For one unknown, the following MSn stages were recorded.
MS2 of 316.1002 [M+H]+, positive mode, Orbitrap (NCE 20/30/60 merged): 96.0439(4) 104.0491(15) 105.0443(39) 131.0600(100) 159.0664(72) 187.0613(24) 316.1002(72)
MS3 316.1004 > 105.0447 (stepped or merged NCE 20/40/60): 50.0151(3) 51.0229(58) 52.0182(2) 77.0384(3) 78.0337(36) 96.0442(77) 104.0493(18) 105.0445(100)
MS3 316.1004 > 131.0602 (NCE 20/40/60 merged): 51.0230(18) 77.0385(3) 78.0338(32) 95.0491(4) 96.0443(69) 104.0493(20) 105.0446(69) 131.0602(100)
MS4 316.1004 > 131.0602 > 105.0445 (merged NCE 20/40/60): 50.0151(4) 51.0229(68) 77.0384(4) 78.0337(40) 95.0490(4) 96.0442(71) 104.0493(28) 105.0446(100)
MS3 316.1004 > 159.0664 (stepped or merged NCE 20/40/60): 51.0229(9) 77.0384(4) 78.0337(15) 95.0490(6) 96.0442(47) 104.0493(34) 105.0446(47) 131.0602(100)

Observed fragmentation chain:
C15H12F2N5O+ -(C7H5F2NO)-> C8H7N4+
Formula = C15H11F2N5O
Smiles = O=C(Cc1nc(-c2ccccn2)n[nH]1)Nc1cc(F)ccc1F
Name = N-(2,5-DIFLUOROPHENYL)-2-[3-(PYRIDIN-2-YL)-1H-1,2,4-TRIAZOL-5-YL]ACETAMIDE
